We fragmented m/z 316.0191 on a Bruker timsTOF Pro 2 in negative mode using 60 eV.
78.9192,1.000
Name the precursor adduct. [M-H]-. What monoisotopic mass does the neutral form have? 317.0263. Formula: C12H16BrNO4. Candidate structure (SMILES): COc1cc(Br)c(CNCCC(=O)O)cc1OC.
